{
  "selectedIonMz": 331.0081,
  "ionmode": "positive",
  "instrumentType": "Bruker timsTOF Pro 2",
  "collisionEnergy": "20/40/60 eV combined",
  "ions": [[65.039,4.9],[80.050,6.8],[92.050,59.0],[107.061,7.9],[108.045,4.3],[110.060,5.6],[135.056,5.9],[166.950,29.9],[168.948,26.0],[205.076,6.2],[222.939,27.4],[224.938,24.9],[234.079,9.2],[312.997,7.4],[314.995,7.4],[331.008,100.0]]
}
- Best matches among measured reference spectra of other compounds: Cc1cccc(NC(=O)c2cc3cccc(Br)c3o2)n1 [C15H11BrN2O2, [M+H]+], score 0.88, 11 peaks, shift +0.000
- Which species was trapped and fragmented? [M+H]+
- What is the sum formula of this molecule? C15H11BrN2O2
- Exercise: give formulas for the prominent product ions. 312.997 C15H10BrN2O+, 234.079 C15H10N2O+, 222.939 C9H4BrO2+, 205.076 C14H9N2+, 166.950 C7H4Br+, 107.061 C6H7N2+, 92.050 C6H6N+, 80.050 C5H6N+
- Losses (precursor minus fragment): H2O (water) to 312.997
- Proposed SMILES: O=C(NCc1cccnc1)c1cc2cc(Br)ccc2o1
